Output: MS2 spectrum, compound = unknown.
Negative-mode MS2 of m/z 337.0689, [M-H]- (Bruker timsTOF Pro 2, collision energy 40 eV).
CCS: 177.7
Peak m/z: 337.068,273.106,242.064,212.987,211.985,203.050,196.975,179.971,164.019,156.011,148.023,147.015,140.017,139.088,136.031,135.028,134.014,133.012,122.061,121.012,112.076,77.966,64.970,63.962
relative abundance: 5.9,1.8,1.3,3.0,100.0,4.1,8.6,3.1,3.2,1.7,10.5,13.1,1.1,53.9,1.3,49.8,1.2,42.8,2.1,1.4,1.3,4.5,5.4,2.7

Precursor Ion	C15H17N2O3S2-
Fragments	211.985 C8H6NO2S2-; 203.050 C7H11N2O3S-; 196.975 C8H5O2S2-; 139.088 C7H11N2O-; 135.028 C8H7S-; 133.012 C8H5S-; 77.966 NO2S-; 64.970 HO2S-
Formula	C15H18N2O3S2
Smiles	CN1CCC(CNS(=O)(=O)c2csc3ccccc23)CC1=O
